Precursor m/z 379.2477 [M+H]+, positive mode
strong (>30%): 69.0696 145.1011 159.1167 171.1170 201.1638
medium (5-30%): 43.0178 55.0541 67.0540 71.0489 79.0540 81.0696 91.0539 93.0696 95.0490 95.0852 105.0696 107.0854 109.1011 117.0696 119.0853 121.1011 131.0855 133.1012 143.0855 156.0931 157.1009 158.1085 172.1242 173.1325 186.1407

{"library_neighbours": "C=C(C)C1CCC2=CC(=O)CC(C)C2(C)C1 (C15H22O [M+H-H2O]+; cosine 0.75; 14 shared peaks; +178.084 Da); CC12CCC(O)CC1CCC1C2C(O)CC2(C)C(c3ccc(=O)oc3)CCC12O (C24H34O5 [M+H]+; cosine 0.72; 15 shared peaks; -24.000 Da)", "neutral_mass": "378.2406", "formula": "C22H34O5", "np_class": "Terpenoids / Diterpenoids", "groups": "carboxylic acid, ester", "name": "17-Acetoxygrindelic acid", "smiles": "CC(=O)OCC1=CCC2C(C)(C)CCCC2(C)C12CCC(C)(CC(=O)O)O2", "reported_from": "Grindelia hirsutula, Grindelia camporum and 4 more", "instrument": "Orbitrap ID-X", "collision_energy": "60% (normalized)"}
